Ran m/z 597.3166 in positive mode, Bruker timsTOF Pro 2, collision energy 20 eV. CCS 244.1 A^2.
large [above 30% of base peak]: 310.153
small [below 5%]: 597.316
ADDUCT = [2M+Na]+
FORMULA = C16H21N3O2
FRAGMENTS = 310.153 C16H21N3NaO2+
